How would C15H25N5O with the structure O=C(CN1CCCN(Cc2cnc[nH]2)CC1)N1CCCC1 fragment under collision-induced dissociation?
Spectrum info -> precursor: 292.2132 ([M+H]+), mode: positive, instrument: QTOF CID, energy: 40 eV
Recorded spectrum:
81.045   29 / 84.081   12 / 112.100   7 / 113.108   100 / 124.088   10 / 155.119   8 / 193.145   9 / 212.176   28
CCS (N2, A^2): 169.8
